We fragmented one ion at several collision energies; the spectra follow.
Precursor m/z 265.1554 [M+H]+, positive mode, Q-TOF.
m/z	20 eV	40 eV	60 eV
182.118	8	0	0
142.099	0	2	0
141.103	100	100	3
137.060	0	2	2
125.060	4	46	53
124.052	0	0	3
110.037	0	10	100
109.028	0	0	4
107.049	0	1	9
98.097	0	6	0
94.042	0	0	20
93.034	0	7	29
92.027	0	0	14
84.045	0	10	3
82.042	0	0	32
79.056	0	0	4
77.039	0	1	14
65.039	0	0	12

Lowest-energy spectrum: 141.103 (C7H13N2O+) on top. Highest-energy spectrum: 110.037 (C6H6O2+) on top.
{"fragments": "141.103 C7H13N2O+, 125.060 C7H9O2+, 110.037 C6H6O2+, 94.042 C6H6O+, 93.034 C6H5O+, 92.027 C6H4O+, 82.042 C5H6O+, 77.039 C6H5+", "formula": "C14H20N2O3", "smiles": "COc1cccc(OC(C)CNC(=O)NC2CC2)c1", "name": "3-cyclopropyl-1-[2-(3-methoxyphenoxy)propyl]urea"}
